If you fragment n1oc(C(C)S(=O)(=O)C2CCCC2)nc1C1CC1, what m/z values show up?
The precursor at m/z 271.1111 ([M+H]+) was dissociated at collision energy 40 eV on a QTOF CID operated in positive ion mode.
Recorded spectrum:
68.050 4
69.070 3 C5H9+
81.045 6 C4H5N2+
82.053 7 C4H6N2+
83.061 17 C4H7N2+
109.076 4 C6H9N2+
137.071 5 C7H9N2O+
138.079 100 C7H10N2O+
CCS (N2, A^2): 160.3
